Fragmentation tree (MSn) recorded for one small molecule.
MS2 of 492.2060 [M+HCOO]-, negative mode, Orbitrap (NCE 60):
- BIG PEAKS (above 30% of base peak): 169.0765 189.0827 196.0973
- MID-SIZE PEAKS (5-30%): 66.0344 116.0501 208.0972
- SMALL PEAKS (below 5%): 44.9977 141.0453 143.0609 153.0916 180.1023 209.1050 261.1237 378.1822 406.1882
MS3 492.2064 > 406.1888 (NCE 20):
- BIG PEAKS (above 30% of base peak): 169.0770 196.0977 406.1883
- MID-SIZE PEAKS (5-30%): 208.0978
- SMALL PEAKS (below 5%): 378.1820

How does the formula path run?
C23H28F2N5O5- -(CH4F2O2)-> C22H24N5O3-
FORMULA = C22H27F2N5O3
SMILES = n1cc(C(C)(F)F)ccc1Cn1cc(CCNC(=O)C23CCC(C(=O)O)(CC2)CC3)nn1
